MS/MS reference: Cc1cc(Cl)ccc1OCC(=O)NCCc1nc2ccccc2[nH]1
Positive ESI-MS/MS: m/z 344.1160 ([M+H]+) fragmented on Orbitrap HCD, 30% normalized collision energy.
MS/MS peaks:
+++, > 30 %: 145.0759 [C9H9N2+]
++, 5–30 %: 344.1155 [C18H19ClN3O2+], 144.0681 [C9H8N2+], 203.1052 [C11H13N3O+]
+, ≤ 5 %: 132.0681 [C8H8N2+], 162.1025 [C9H12N3+], 158.0474, 185.0946 [C11H11N3+]
